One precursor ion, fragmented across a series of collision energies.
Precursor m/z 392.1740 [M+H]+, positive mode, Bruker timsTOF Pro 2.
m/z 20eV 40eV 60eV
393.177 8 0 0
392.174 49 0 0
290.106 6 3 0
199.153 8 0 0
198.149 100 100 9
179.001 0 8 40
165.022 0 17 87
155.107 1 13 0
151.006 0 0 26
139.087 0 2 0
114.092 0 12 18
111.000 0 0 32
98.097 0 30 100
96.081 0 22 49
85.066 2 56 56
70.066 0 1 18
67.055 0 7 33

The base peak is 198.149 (C11H20NO2+) when the collision energy is low and 98.097 (C6H12N+) when it is high.
1. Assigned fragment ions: 198.149 C11H20NO2+, 179.001 C8H4ClN2O+, 165.022 C8H6ClN2+, 155.107 C9H15O2+, 151.006 C7H4ClN2+, 114.092 C6H12NO+, 111.000 C6H4Cl+, 98.097 C6H12N+
2. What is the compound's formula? C20H26ClN3O3
3. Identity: 1-{2-[3-(4-chlorophenyl)-1,2,4-oxadiazol-5-yl]ethyl}-4-[(oxolan-2-yl)methoxy]piperidine
4. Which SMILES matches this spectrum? Clc1ccc(-c2noc(CCN3CCC(OCC4CCCO4)CC3)n2)cc1
